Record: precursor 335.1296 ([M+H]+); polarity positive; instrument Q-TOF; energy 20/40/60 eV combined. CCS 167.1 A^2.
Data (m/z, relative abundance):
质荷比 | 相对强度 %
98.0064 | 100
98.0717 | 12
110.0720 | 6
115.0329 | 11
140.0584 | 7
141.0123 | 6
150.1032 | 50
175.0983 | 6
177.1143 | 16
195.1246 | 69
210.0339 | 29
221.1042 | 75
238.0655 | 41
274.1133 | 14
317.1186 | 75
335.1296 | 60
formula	C14H18N6O2S
smiles	Cn1ccc(N2CCCC(NC(=O)NCc3nccs3)C2=O)n1
